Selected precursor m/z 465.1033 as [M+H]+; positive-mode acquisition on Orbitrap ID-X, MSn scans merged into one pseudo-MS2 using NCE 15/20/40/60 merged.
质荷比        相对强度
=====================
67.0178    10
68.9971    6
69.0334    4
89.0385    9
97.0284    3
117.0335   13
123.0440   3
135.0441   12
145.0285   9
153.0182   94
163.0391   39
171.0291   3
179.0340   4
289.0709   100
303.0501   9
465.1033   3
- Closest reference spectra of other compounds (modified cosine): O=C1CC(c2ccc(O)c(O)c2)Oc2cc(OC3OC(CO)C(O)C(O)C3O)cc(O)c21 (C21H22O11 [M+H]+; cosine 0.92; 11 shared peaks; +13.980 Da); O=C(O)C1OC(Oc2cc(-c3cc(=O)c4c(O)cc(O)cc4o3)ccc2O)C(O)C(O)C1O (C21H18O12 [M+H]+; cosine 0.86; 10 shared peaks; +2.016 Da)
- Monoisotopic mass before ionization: 464.0955
- Give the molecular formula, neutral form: C21H20O12
- Precursor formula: C21H21O12+
- Formula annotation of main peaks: 289.0709 C15H13O6+, 163.0391 C9H7O3+, 153.0182 C7H5O4+
- Likely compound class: Phenylpropanoids and polyketides > Flavonoids > Flavonoid glycosides
- Can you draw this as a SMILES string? OC(=O)C1OC(Oc2cc(O)c3c(c2)OC(c2ccc(O)c(O)c2)CC3=O)C(O)C(O)C1O
- What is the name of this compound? Eriodictyol 7-O-glucuronide
- From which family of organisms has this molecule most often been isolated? Asteraceae
